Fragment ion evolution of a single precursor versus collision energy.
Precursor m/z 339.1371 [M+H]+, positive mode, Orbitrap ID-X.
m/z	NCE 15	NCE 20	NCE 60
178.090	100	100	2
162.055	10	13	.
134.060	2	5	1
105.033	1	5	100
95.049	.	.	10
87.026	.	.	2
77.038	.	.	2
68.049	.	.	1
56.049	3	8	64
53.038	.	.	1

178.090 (C7H16NO2S+) dominates at low energy and 105.033 (C7H5O+) at high energy.
Q: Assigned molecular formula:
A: C16H22N2O4S
Q: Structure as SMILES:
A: CC(C)CS(=O)(=O)C1CN(C(=O)CNC(=O)c2ccccc2)C1
